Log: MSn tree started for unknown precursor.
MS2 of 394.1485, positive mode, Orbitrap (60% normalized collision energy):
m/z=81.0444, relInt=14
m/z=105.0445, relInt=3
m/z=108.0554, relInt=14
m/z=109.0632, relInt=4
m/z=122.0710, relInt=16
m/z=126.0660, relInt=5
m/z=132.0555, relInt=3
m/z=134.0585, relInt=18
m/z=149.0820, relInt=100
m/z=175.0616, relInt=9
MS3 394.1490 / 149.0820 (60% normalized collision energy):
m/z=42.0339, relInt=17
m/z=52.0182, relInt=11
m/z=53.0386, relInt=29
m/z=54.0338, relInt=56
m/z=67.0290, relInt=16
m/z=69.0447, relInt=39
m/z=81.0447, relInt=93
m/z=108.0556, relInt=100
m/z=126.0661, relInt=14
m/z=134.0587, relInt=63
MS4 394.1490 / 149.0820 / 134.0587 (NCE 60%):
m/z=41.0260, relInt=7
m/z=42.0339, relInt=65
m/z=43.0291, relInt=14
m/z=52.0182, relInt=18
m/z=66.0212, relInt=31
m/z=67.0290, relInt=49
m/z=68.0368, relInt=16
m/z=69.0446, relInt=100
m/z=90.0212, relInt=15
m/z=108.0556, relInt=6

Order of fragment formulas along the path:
C18H19F3N5O2+, minus C11H10F3NO2 gives C7H9N4+, minus CH3 gives C6H6N4+
Question: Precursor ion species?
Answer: [M+H]+
Question: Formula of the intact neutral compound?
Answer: C18H18F3N5O2
Question: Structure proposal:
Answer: Cc1cc2nccc(NC(=O)NCc3ccc(COCC(F)(F)F)cc3)n2n1
